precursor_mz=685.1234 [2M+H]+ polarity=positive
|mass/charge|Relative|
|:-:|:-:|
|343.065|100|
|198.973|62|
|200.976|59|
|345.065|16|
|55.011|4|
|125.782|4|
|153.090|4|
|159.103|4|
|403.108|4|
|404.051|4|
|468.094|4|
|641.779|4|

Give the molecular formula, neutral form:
C14H19BrN2O3
In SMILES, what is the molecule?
O=C(NCc1ccc(OC)c(Br)c1)C1NCCOC1C
Compound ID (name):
(2R,3S)-N-[(3-bromo-4-methoxyphenyl)methyl]-2-methylmorpholine-3-carboxamide
Which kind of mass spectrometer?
Bruker timsTOF Pro 2
Which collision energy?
40 eV
Collision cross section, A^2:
223.8
